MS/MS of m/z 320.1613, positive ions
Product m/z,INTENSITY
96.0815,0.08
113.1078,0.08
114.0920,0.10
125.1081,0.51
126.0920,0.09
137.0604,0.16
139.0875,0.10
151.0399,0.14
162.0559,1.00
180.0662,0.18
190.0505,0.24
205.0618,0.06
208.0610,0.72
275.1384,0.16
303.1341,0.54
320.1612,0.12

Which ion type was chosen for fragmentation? [M+H]+. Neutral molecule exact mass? 319.1532. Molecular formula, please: C16H21N3O4. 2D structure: COc1ccc(OCc2nc(CCC(C)C)no2)c(C(N)=O)c1. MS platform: Bruker timsTOF Pro 2. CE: 20 eV. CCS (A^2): 174.2.
